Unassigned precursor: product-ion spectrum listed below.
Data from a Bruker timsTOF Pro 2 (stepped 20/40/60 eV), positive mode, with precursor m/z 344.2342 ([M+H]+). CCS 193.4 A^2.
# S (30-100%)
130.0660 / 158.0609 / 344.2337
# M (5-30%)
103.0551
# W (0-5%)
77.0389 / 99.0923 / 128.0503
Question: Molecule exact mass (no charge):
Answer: 343.2260
Question: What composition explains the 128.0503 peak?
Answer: C9H6N+
Question: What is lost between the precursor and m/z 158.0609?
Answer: C10H22N2O
Question: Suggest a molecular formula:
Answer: C20H29N3O2
Question: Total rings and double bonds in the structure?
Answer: 8
Question: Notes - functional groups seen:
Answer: amide, alcohol, tertiary amine, benzene ring, indole, piperazine
Question: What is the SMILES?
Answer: Cn1ccc2c(C(=O)N3CCN(CC(O)C(C)(C)C)CC3)cccc21
